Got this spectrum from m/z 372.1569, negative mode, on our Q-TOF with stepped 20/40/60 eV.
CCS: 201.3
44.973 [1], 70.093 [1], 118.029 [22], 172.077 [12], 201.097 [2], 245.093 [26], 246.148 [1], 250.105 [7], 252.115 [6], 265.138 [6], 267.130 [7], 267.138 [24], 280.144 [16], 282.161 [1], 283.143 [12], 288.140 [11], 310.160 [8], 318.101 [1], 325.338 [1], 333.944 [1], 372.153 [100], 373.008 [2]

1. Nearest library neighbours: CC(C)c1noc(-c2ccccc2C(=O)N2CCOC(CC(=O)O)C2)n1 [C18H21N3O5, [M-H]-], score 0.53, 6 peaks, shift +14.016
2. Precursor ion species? [M-H]-
3. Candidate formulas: C19H23N3O5 (+1.1 ppm), C14H24ClN7O3 (+3.4 ppm), C17H22F3N3O3 (+7.6 ppm), C11H26Cl2FN9 (-8.2 ppm); 77 CHNOPSFCl formulas within 10 ppm
4. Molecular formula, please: C19H23N3O5
5. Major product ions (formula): 310.160 C18H20N3O2-, 288.140 C15H18N3O3-, 252.115 C15H14N3O-
6. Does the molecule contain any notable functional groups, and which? carboxylic acid; amide; benzene ring; morpholine
7. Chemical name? 2-{4-[2-(3-tert-butyl-1,2,4-oxadiazol-5-yl)benzoyl]morpholin-2-yl}acetic acid
8. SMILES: n1oc(-c2ccccc2C(=O)N2CCOC(CC(=O)O)C2)nc1C(C)(C)C
